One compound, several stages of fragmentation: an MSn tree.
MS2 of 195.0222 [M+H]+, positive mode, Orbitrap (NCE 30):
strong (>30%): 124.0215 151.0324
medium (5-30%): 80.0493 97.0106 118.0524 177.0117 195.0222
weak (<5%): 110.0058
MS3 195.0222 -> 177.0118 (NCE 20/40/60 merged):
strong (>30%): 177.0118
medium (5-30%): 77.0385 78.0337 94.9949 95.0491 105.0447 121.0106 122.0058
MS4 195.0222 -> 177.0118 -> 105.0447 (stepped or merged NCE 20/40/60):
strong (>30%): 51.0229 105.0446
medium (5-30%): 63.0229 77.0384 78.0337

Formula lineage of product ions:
C8H7N2O2S+ -(H2O)-> C8H5N2OS+
FORMULA	C8H6N2O2S
SMILES	c1cc(C(=O)O)sc1-c1ccn[nH]1
